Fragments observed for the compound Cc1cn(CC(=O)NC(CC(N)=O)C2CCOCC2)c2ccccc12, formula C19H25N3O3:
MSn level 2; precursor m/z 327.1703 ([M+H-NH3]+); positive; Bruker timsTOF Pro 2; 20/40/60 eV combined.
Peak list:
s, over 30% at m/z 144.0815 [C10H10N+] 285.1607 [C17H21N2O2+].
m, 5 to 30% at m/z 77.0387 [C6H5+] 91.0543 [C7H7+] 93.0698 [C7H9+] 139.0757 [C8H11O2+] 143.0729 [C10H9N+] 172.0756 [C11H10NO+] 327.1708 [C19H23N2O3+].
w, up to 5% at m/z 115.0547 [C9H7+] 117.0699 128.0502 [C9H6N+] 189.1032 [C11H13N2O+] 240.1393 [C16H18NO+].
Ion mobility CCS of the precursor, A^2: 170.5
